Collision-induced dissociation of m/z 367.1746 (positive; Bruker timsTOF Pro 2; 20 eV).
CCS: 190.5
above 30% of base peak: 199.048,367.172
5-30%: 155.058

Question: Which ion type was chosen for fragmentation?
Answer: [M+Na]+
Question: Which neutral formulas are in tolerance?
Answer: C18H24N4O3 (+1.6 ppm), C15H25FN4O4 (-1.8 ppm), C15H31ClF2N2S (-3.1 ppm), C15H30F2O4S (+6.1 ppm); 43 CHNOPSFCl formulas within 10 ppm
Question: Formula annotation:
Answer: C18H24N4O3
Question: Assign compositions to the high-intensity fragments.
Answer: 199.048 C9H8N2NaO2+; 155.058 C8H8N2Na+
Question: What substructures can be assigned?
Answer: ester; urea; pyridine; imidazole
Question: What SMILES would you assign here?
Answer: CCNC(=O)NC1CCC(OC(=O)c2cn3ccc(C)cc3n2)CC1
